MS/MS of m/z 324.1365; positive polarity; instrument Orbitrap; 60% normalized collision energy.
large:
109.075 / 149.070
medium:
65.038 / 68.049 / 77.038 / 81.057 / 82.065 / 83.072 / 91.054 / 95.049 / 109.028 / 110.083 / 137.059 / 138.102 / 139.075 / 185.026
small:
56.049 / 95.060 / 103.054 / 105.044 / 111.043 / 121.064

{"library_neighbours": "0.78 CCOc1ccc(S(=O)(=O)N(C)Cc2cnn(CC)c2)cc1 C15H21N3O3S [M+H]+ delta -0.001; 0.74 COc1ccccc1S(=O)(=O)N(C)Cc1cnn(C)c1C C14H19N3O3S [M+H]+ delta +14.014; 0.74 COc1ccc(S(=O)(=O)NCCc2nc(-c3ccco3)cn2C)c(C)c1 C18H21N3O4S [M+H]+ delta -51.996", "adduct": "[M+H]+", "neutral_mass": "323.1304", "formula": "C15H21N3O3S", "rdbe": "7", "smiles": "CCOc1ccc(S(=O)(=O)N(C)Cc2cnn(C)c2C)cc1"}
